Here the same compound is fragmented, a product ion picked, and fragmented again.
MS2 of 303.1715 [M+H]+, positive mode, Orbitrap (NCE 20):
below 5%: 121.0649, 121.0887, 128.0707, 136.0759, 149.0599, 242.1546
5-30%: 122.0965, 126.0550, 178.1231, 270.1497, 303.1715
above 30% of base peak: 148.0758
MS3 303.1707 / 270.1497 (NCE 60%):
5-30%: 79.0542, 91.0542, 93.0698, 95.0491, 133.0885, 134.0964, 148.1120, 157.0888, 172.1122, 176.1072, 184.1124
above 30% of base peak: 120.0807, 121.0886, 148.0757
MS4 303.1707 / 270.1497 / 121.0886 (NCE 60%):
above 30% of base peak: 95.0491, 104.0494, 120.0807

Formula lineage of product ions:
C17H23N2O3+, minus H3NO gives C17H20NO2+, minus C9H9O2 gives C8H11N+
- Which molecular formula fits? C17H22N2O3
- Name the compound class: Carbonyl compounds
- Biosynthetic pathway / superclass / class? Polyketides > Linear polyketides > Open-chain polyketides
- In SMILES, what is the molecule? CC(C=CC(=O)NO)=CC(C)C(=O)c1ccc(N(C)C)cc1
- Title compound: trichostatin A
- Source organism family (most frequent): Streptomycetaceae
